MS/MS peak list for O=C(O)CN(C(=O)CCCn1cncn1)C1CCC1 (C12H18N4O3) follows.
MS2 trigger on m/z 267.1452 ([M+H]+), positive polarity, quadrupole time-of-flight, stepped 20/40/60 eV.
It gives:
m/z (Th): 98.0607 111.0809 138.0670 144.0662 198.1135
Abundance: 0.22 0.05 0.05 0.22 1.00
CCS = 155.5
